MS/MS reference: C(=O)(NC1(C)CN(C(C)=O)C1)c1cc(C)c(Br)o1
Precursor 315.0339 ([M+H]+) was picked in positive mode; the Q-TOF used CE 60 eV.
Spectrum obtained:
mz|I|ion
70.066|4|C4H8N+
91.043|2|
130.950|100|C4H4Br+
142.950|2|C5H4Br+
185.956|24|C6H5BrNO+
186.939|82|C6H4BrO2+
CCS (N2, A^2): 161.6
